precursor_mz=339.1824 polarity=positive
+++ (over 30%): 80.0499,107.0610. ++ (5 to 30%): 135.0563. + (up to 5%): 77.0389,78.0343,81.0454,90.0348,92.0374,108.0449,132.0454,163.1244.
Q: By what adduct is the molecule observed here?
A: [M+H]+
Q: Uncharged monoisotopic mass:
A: 338.1743
Q: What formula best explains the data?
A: C19H22N4O2
Q: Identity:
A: N-[(1,3-benzoxazol-2-yl)methyl]-5-cyclopropyl-1-(2-methylpropyl)-1H-pyrazole-4-carboxamide
Q: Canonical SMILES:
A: CC(C)Cn1ncc(C(=O)NCc2nc3ccccc3o2)c1C1CC1
Q: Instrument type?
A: Bruker timsTOF Pro 2
Q: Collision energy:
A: 60 eV
Q: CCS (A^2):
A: 186.8
